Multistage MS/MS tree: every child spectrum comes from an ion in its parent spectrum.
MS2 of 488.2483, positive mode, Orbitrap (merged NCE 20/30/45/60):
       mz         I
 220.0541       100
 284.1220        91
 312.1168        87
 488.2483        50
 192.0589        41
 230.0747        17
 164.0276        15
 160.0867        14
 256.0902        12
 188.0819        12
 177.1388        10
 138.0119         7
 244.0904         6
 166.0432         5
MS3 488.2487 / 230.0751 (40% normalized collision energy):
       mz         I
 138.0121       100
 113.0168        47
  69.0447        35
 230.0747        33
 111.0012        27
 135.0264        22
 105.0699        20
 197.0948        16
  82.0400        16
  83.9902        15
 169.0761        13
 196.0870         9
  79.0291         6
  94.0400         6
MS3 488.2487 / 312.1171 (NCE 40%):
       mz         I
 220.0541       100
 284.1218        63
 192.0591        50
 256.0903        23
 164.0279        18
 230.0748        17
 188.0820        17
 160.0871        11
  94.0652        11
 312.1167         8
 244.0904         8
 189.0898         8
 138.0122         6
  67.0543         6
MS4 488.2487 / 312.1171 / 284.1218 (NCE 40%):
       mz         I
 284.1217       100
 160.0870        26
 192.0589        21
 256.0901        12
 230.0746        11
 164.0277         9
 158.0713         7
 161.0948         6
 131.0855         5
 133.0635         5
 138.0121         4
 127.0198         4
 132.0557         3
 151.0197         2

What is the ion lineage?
C28H34N5OS+, minus C16H22N2O gives C12H12N3S+
C28H34N5OS+, minus C11H16N2 gives C17H18N3OS+, minus CO gives C16H18N3S+
Question: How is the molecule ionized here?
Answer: [M+H]+
Question: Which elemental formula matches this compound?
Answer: C28H33N5OS
Question: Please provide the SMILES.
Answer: Cc1ccc(Sc2nccnc2N2CCCC(C(=O)N3CCN(c4cccc(C)c4)CC3)C2)cc1
Question: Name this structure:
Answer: 2-{3-[4-(3-METHYLPHENYL)PIPERAZINE-1-CARBONYL]PIPERIDIN-1-YL}-3-[(4-METHYLPHENYL)SULFANYL]PYRAZINE
